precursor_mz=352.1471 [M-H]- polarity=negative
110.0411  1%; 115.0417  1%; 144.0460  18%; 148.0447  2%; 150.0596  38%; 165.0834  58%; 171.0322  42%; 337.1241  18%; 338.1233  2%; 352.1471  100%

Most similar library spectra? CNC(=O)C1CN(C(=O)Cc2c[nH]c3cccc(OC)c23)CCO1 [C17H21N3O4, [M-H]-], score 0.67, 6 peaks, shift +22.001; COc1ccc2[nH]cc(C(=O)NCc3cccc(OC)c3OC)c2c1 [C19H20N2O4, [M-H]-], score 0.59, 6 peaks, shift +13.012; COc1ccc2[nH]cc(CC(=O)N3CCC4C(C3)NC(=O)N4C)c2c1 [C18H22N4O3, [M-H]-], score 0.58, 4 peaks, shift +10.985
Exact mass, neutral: 353.1540
Give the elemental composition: C20H20FN3O2
Exercise: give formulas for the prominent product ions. 337.1241 C19H16FN3O2-; 171.0322 C10H5NO2-; 165.0834 C9H10FN2-; 150.0596 C8H7FN2-; 144.0460 C9H6NO-
Detected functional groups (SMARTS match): amide; methoxy; aniline nitrogen; benzene ring; indole; aryl fluoride
What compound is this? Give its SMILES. COc1cccc2[nH]cc(CC(=O)N3CCN(C)c4ccc(F)cc43)c12
Instrument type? Bruker timsTOF Pro 2
Collision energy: 20/40/60 eV combined
Collision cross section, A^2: 178.9
